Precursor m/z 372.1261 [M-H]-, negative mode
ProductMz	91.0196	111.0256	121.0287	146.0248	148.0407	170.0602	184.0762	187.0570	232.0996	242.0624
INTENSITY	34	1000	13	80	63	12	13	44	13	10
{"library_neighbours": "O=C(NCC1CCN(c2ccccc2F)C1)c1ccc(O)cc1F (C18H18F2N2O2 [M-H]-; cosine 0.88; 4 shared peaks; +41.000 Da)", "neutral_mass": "373.1326", "formula": "C20H20FNO5", "fragments": "148.0407 C8H6NO2-; 146.0248 C8H4NO2-; 111.0256 C6H4FO-", "smiles": "O=C(O)CN(C(=O)c1ccc(Oc2cccc(F)c2)cc1)C1CCOCC1", "instrument": "Bruker timsTOF Pro 2", "collision_energy": "60 eV", "ccs": "196.3"}
